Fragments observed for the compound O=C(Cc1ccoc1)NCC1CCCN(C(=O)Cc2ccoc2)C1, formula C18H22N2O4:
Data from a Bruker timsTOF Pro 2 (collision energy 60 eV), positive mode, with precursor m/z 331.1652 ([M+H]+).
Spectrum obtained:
Intense [above 30% of base peak]: [81.034,98.097]
Moderate [5-30%]: [79.054,96.081,109.028,115.123]
Faint [below 5%]: [69.071,81.070,82.066,110.061,115.054,141.102]
Ion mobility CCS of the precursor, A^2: 178.7
